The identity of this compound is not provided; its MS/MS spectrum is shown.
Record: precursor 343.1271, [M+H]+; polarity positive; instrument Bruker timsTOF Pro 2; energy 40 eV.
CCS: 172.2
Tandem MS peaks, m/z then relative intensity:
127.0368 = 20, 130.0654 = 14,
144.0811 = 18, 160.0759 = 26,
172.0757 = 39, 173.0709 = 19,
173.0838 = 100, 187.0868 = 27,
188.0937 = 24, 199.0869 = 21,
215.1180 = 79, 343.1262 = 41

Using [M+H]+, the arithmetic 343.1271 - 1.0073 gives 342.1198 Da for M.
Taking C16H17F3N2O3 from the 78 candidates at 10 ppm (+2.0 ppm error, RDBE 8).
Going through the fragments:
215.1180 C13H15N2O+, loss of C3H3F3O2
187.0868 C11H11N2O+, loss of C5H7F3O2
173.0838 C11H11NO+, loss of C5H7F3NO2
172.0757 C11H10NO+, loss of C5H8F3NO2
160.0759 C10H10NO+, loss of C6H8F3NO2
Annotated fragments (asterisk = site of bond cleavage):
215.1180 *c1cc(CNC(=O)C(*)C)c2ccccc2n1
187.0868 *NCc1cc(OC)nc2ccccc12
173.0838 *Cc1cc(OC)nc2ccccc12
172.0757 *Cc1cc(OC)nc2ccccc12
The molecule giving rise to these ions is COc1cc(CNC(=O)C(C)OCC(F)(F)F)c2ccccc2n1 (C16H17F3N2O3).
